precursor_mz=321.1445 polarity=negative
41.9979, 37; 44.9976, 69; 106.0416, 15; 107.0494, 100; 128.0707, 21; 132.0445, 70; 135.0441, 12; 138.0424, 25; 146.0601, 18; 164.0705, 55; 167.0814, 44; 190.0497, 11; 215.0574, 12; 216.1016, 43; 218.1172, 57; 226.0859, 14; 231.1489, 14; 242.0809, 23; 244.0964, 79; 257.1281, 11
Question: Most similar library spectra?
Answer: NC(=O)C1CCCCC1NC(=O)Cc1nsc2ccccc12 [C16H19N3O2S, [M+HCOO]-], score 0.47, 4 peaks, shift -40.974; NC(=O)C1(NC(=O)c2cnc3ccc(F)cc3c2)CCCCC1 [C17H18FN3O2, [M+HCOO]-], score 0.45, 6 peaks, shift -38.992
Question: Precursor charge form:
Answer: [M+HCOO]-
Question: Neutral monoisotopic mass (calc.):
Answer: 276.1474
Question: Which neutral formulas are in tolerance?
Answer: C9H21N6O2P (-0.2 ppm), C10H21ClN6O (-0.9 ppm), C8H17FN8O2 (+1.6 ppm), C15H20N2O3 (-4.0 ppm), C13H19F3N2O (+4.9 ppm); 8 CHNOPSFCl formulas within 5 ppm
Question: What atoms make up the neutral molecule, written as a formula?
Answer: C15H20N2O3
Question: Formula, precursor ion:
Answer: C16H21N2O5-
Question: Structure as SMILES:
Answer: CNC(=O)C1CCCCN1C(=O)c1ccc(C)c(O)c1
Question: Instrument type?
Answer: Orbitrap ID-X
Question: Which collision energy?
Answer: 60% (normalized)
